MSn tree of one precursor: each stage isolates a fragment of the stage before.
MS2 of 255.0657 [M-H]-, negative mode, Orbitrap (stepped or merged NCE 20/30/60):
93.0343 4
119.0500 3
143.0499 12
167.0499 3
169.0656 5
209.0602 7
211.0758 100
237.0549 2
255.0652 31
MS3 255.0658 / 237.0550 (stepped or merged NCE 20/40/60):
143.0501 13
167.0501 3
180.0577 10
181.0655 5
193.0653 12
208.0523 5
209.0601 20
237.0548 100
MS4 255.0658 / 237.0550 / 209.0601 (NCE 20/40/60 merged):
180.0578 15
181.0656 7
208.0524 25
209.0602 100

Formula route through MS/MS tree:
C15H11O4-, minus H2O gives C15H9O3-, minus CO gives C14H9O2-
Q: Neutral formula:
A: C15H12O4
Q: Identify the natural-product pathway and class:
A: Shikimates and Phenylpropanoids; Coumarins
Q: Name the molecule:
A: Hydrangenol
Q: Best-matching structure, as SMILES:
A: O=C1OC(c2ccc(O)cc2)Cc2cccc(O)c21
Q: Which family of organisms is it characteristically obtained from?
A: Hydrangeaceae
